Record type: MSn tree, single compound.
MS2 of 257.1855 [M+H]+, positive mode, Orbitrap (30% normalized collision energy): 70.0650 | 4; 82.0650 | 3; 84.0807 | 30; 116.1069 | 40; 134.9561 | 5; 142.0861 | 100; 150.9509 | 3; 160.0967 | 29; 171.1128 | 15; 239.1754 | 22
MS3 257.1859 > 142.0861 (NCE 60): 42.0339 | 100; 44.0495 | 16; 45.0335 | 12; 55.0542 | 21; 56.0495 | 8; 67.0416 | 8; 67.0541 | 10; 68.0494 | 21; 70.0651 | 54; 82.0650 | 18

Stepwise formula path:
C13H25N2O3+ -(C6H13NO)-> C7H12NO2+
1. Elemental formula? C13H24N2O3
2. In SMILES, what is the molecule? COC1CCCN(C(=O)NCCC2(O)CCC2)C1
3. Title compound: N-[2-(1-hydroxycyclobutyl)ethyl]-3-methoxypiperidine-1-carboxamide
